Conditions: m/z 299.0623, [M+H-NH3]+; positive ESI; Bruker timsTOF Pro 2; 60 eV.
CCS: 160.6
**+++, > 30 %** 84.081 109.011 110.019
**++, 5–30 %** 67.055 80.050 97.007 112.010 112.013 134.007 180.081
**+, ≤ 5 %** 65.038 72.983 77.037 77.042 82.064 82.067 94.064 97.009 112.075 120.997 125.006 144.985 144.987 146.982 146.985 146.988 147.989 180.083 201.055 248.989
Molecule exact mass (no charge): 315.0808. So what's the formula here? C13H18ClN3O2S. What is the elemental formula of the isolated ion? C13H16ClN2O2S+. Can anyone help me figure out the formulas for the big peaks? 134.007 C7H4NS+, 110.019 C6H6S+, 109.011 C6H5S+, 84.081 C5H10N+, 80.050 C5H6N+, 77.037 C6H5+, 67.055 C5H7+. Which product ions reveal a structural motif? 84.081 = tetrahydropyridinium (piperidine type). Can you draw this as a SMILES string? c1cc(Cl)sc1CCNC(=O)C1CCCN(C(N)=O)C1.
